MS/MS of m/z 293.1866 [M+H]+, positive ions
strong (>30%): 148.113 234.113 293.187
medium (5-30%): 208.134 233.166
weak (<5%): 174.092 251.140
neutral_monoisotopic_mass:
292.1787
Neutral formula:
C16H24N2O3
Q: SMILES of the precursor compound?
CCC(Nc1ccc(C(=O)NC(C)C)c(C)c1)C(=O)OC
Instrument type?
Bruker timsTOF Pro 2
Collision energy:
20 eV
Collision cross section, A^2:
177.2
